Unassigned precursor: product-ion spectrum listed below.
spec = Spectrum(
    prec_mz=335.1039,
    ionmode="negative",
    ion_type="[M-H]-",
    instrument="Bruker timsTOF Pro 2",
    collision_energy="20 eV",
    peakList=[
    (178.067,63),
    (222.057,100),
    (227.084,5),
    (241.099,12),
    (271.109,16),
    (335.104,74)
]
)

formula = C16H17FN2O5
smiles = O=C(O)C1COCCN1C(=O)c1cc(N2CCCC2=O)ccc1F
